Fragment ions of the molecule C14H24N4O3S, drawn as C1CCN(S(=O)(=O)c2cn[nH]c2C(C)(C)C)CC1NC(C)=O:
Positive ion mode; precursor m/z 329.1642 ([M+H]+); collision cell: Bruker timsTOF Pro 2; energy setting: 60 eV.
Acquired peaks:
above 30% of base peak:
187.0546 139.0877 84.0821 81.0459
5-30%:
163.0544 139.0332 127.0329 125.1083 112.0227 107.0610 105.0710 97.0767 95.0611 94.0662 82.0663 80.0505
